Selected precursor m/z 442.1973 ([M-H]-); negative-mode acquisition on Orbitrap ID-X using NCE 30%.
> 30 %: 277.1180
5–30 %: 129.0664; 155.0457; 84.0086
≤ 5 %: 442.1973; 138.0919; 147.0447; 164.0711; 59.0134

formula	C23H29N3O6
precursor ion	C23H28N3O6-
fragments	277.1180 C14H17N2O4-; 155.0457 C6H7N2O3-; 129.0664 C5H9N2O2-
smiles	Cc1cc(C(C(=O)N2CC(O)CC2C(=O)NC(CC(=O)O)c2ccccc2)C(C)C)on1
name	VHL Ligand 8
